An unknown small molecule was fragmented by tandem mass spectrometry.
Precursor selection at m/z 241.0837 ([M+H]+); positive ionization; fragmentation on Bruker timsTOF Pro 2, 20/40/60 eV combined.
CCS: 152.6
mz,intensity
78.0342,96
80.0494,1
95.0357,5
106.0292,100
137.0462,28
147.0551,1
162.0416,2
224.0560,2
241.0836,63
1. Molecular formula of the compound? C11H8N6O
2. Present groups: amide, pyridine, pyrimidine
3. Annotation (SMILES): O=C(Nc1ccnc2ncnn12)c1cccnc1
